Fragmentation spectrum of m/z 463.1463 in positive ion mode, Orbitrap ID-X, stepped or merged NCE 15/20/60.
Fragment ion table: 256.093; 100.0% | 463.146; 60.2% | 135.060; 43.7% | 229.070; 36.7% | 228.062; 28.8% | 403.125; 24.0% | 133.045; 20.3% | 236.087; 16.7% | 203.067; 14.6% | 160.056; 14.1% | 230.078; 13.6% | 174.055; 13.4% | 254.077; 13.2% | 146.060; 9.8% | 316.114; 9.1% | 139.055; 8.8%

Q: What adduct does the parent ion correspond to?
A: [M+H]+
Q: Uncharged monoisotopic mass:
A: 462.1391
Q: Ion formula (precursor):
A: C26H21F2N2O4+
Q: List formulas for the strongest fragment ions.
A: 403.125 C24H17F2N2O2+, 256.093 C16H12F2N+, 236.087 C16H11FN+, 229.070 C14H9F2N+, 228.062 C14H8F2N+
Q: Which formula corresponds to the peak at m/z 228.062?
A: C14H8F2N+
Q: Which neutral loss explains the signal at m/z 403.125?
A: C2H4O2
Q: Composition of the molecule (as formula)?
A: C26H20F2N2O4
Q: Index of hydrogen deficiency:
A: 17
Q: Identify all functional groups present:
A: ester, imide, methoxy, secondary amine, benzene ring, pyrrolidine, aryl fluoride
Q: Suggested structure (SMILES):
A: COC(=O)C1NC(c2ccc(F)cc2)(c2ccc(F)cc2)C2C(=O)N(c3ccccc3)C(=O)C12
